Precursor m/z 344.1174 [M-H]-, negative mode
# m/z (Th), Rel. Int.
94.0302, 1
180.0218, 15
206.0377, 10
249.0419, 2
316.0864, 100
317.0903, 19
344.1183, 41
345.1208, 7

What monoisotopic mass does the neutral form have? 345.1244. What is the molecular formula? C18H20ClN3O2. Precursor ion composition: C18H19ClN3O2-. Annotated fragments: 316.0864 C16H15ClN3O2-, 206.0377 C11H9ClNO-, 180.0218 C9H7ClNO-. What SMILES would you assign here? O=C(CCc1nc(C2CC2)no1)NC1(c2ccc(Cl)cc2)CCC1. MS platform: Bruker timsTOF Pro 2. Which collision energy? 20 eV. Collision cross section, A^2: 189.0.
